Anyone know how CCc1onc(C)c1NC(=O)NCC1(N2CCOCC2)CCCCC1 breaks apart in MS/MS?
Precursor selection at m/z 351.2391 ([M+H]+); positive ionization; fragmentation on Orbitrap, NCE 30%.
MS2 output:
M/Z	INTENSITY
264.171	1.00
88.076	0.98
86.060	0.91
112.112	0.77
85.040	0.23
95.085	0.14
167.118	0.13
141.066	0.09
351.239	0.07
127.087	0.06
58.065	0.04
170.092	0.04
